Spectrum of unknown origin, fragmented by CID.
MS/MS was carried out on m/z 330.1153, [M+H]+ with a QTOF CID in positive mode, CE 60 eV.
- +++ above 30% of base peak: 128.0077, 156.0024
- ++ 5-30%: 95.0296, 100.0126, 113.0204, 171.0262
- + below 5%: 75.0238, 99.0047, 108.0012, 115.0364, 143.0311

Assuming [M+H]+, what neutral mass results? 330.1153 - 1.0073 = 329.1080 Da.
Formula: C15H17F2NO5, +1.7 ppm, RDBE 7 (one of 58 candidates at 10 ppm).
Main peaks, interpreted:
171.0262 C8H5F2O2+, loss of C7H13NO3
156.0024 C7H2F2O2+, loss of C8H16NO3
128.0077 C6H2F2O+, loss of C9H16NO4
100.0126 C5H2F2+, loss of C10H16NO5
95.0296 C6H4F+, loss of C9H14FNO5
Interpreted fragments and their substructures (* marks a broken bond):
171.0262 *C(=O)c1c(F)ccc(F)c1OC
156.0024 *Oc1c(F)ccc(F)c1C(*)=O
128.0077 *Oc1c(F)ccc(F)c1*
Final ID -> COCC1(C(=O)O)CCN(C(=O)c2c(F)ccc(F)c2OC)C1 | C15H17F2NO5
